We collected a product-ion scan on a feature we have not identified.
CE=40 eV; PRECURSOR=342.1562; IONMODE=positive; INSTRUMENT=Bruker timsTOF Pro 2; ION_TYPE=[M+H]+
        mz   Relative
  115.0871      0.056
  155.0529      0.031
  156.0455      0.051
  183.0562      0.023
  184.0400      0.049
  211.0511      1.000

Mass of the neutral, [M+H]+ basis: 342.1562 - 1.0073 = 341.1489 Da
The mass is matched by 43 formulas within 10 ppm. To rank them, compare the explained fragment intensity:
C17H19N5O3 +0.4 ppm, 97%
C10H25ClN7O2P -1.9 ppm, 97%
C14H20FN5O4 -3.0 ppm, 97%
C12H22F3N5OS -2.3 ppm, 94%
C12H20ClN9O +2.9 ppm, 93%
Coverage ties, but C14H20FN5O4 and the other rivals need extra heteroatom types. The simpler C17H19N5O3 is right (+0.4 ppm; RDBE 11).
Interpreting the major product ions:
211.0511 C12H7N2O2+, loss of C5H13N3O
115.0871 C5H11N2O+, loss of C12H9N3O2
We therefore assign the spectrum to CN(C)C(=O)NCCNC(=O)c1c[nH]nc1-c1cc2ccccc2o1, a compound of formula C17H19N5O3.
